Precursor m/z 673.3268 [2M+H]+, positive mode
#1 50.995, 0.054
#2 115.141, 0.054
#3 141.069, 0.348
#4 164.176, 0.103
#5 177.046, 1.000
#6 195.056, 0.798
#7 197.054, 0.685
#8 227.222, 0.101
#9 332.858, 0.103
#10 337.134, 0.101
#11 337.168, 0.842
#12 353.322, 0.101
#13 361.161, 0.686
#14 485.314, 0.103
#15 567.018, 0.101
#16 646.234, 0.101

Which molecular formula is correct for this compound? C18H25ClN2O2. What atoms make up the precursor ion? C36H51Cl2N4O4+. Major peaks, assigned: 337.168 C18H26ClN2O2+, 177.046 C11H10Cl+, 141.069 C11H9+. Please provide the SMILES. CNCC1CCN(C(=O)C2(c3ccccc3Cl)CCOCC2)C1. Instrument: Bruker timsTOF Pro 2. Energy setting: 60 eV. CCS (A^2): 254.9.
